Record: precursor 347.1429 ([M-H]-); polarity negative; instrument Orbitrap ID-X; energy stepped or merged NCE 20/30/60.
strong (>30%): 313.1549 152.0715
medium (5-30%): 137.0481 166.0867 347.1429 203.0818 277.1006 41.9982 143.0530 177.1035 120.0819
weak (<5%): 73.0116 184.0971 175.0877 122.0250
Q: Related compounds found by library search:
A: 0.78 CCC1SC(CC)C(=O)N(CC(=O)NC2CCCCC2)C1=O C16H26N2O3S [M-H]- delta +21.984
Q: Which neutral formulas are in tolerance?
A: C18H24N2O3S (-1.7 ppm), C11H27ClFN4O3P (+2.4 ppm), C18H21FN2O4 (+4.7 ppm); 36 CHNOPSFCl formulas within 5 ppm
Q: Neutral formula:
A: C18H24N2O3S
Q: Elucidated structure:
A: CCC1SC(CC)C(=O)N(CC(=O)Nc2cccc(C)c2C)C1=O
